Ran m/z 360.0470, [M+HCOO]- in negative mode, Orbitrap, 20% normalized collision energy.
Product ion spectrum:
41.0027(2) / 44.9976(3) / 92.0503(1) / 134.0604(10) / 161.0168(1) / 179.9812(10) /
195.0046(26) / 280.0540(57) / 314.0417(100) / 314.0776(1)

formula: C15H13N3OS2
smiles: O=C(CSCc1ccc2nsnc2c1)Nc1ccccc1
name: 2-[(2,1,3-benzothiadiazol-5-ylmethyl)sulfanyl]-N-phenylacetamide
